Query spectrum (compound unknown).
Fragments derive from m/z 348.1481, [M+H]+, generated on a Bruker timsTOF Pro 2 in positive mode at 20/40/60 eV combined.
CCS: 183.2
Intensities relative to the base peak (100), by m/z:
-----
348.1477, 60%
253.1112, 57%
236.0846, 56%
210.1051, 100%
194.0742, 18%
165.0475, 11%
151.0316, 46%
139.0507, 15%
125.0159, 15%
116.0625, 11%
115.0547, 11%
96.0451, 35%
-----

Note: [M+H]+ assumed; M = 348.1481 - 1.0073 = 347.1408 Da.
Formula: C18H22ClN3O2, +2.2 ppm, RDBE 9 (one of 66 candidates at 10 ppm).
Taking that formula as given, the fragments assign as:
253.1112 C13H18ClN2O+, loss of C5H5NO
236.0846 C13H15ClNO+, loss of C5H8N2O
210.1051 C12H17ClN+, loss of C6H6N2O2
151.0316 C9H8Cl+, loss of C9H15N3O2
96.0451 C5H6NO+, loss of C13H17ClN2O
Fragmentation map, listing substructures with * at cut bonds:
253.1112 *NC(=O)N1CCC(C)(c2ccc(Cl)cc2)CC1
236.0846 *C(=O)N1CCC(C)(c2ccc(Cl)cc2)CC1
210.1051 *N1CCC(C)(c2ccc(Cl)cc2)CC1
96.0451 *Cc1ncoc1C
Compound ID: 4-(4-chlorophenyl)-4-methyl-N-[(5-methyl-1,3-oxazol-4-yl)methyl]piperidine-1-carboxamide; molecular formula C18H22ClN3O2; SMILES Cc1ocnc1CNC(=O)N1CCC(C)(c2ccc(Cl)cc2)CC1
